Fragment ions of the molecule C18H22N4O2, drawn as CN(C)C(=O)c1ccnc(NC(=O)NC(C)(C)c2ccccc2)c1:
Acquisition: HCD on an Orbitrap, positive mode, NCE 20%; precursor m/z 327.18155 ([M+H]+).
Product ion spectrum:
strong (>30%): 209.10339 119.08535
medium (5-30%): 192.07671
